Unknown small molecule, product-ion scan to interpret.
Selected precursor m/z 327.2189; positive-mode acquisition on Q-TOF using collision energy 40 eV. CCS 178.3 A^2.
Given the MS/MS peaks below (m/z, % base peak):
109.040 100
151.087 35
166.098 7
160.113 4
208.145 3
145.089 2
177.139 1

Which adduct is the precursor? [M+H]+
Best-fit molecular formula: C19H26N4O
Substructures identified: amide; aniline nitrogen; benzene ring; pyrazole
Structure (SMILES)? Cc1c(C(=O)N2Cc3ccccc3N(C)CC2C)cnn1C(C)C
